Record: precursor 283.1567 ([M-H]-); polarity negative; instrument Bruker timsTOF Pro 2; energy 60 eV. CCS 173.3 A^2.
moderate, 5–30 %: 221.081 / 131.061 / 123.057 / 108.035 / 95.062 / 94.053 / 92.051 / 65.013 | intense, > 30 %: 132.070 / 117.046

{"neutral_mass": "284.1637", "precursor_ion": "C16H19N4O-", "fragments": "132.070 C8H8N2-, 94.053 C5H6N2-, 92.051 C6H6N-", "formula": "C16H20N4O", "rdbe": "9", "groups": "amide; aniline nitrogen; benzene ring; imidazole", "smiles": "c1cccc2c1N(C(=O)c1c[nH]c(CC)n1)CCN2CC"}
